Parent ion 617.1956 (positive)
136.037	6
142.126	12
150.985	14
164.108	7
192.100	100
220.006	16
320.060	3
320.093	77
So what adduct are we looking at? [2M+Na]+. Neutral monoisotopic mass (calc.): 297.1035. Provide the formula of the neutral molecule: C14H19NO4S. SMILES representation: c1(C(=O)NC2(C(=O)O)CC(OCC)C2(C)C)ccsc1. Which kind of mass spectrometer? Bruker timsTOF Pro 2. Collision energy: 60 eV. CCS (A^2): 248.5.
